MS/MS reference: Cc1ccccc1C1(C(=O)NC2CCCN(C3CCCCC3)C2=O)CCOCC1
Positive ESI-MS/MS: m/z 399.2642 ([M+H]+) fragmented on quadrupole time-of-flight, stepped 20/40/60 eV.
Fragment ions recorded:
(91.055, 3) = C7H7+
(105.070, 17) = C8H9+
(115.055, 3) = C9H7+
(117.070, 10) = C9H9+
(119.086, 12) = C9H11+
(129.070, 2) = C10H9+
(131.086, 23) = C10H11+
(142.078, 8) = C11H10+
(145.102, 11) = C11H13+
(152.144, 4) = C10H18N+
(157.102, 12) = C12H13+
(175.112, 20) = C12H15O+
(197.166, 18) = C11H21N2O+
(207.150, 6) = C12H19N2O+
(381.255, 6) = C24H33N2O2+
(399.265, 100) = C24H35N2O3+
